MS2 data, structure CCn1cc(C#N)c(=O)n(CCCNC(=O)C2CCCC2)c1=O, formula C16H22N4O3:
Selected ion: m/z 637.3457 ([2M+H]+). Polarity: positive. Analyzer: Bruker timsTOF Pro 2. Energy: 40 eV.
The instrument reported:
178.100	0.240;
206.093	0.187 (C10H12N3O2+);
206.096	0.038;
210.103	0.053;
223.120	1.000 (C10H15N4O2+);
319.178	0.935 (C16H23N4O3+)
CCS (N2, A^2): 247.4
